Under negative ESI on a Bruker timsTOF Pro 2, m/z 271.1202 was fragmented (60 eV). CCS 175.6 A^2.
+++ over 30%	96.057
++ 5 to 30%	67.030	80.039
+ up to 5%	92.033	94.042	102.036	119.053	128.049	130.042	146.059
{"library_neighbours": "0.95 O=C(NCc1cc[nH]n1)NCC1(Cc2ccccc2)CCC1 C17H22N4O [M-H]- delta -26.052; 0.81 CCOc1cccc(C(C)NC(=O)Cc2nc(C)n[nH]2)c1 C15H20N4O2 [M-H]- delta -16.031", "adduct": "[M-H]-", "neutral_mass": "272.1273", "formula": "C14H16N4O2", "fragments": "96.057 C4H6N3-; 80.039 C4H4N2-; 67.030 C3H3N2-", "smiles": "O=C(NCc1cc[nH]n1)NC1c2ccccc2CC1O"}
